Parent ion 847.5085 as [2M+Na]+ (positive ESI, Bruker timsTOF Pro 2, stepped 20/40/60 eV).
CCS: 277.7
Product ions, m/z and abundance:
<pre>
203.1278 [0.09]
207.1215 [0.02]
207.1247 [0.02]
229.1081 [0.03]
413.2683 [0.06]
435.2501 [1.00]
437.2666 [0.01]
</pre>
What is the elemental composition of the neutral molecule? C22H32N6O2
Candidate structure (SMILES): CCN(CC)C(=O)C(NC(=O)NCCc1nnc2n1CCCCC2)c1ccccc1
Any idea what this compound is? N,N-diethyl-2-phenyl-2-{[(2-{5H,6H,7H,8H,9H-[1,2,4]triazolo[4,3-a]azepin-3-yl}ethyl)carbamoyl]amino}acetamide
